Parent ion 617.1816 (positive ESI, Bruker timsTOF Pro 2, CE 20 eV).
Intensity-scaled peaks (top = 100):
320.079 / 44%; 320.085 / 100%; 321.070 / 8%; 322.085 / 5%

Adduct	[2M+Na]+
Formula	C13H16FN3O2S
